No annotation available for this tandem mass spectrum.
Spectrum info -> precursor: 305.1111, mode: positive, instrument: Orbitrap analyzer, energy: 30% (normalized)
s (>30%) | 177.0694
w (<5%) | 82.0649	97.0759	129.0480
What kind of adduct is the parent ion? [M+H]+
Molecular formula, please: C11H20N4O2S2
Deduced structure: CC(C)c1nsc(CN2CCC(NS(C)(=O)=O)C2)n1
